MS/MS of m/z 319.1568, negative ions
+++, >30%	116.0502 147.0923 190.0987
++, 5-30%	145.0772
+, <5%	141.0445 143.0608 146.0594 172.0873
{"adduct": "[M-H]-", "formula": "C19H20N4O", "precursor_ion": "C19H19N4O-", "smiles": "O=C(NCc1cc2ccccc2[nH]1)c1ccc(NCC2CC2)nc1", "instrument": "Bruker timsTOF Pro 2", "collision_energy": "40 eV", "ccs": "191.7"}
